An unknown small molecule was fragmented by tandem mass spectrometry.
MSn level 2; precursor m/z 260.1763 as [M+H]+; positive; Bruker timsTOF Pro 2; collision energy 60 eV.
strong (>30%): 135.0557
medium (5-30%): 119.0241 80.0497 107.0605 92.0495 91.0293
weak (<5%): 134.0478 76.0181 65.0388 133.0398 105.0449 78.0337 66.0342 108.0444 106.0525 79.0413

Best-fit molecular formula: C15H21N3O. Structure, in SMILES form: Cc1ccc(NC(=O)N2CC(C3CCCC3)C2)cn1.
